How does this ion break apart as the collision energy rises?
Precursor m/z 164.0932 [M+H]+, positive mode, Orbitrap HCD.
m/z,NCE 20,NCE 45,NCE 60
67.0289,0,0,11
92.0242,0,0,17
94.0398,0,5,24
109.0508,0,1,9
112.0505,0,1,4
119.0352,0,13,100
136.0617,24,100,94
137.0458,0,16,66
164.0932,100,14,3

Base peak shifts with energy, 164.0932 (C7H10N5+) first, then 119.0352 (C5H3N4+) at the top of the ramp.
FORMULA	C7H9N5
CLASS	Purines and purine derivatives
SMILES	CCn1cnc2c(N)ncnc21
NAME	9-Ethyladenine
